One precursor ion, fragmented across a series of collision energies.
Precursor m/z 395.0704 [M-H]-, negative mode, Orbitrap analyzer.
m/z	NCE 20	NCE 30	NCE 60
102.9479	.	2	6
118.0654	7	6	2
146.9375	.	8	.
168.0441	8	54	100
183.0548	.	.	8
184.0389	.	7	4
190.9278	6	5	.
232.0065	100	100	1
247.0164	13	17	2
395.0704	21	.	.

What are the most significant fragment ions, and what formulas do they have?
232.0065 C11H6NO3S-
What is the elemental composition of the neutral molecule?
C20H16N2O5S
Propose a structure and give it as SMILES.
O=C1Nc2ccc(S(=O)(=O)NC(Cc3ccccc3)C(=O)O)c3cccc1c23
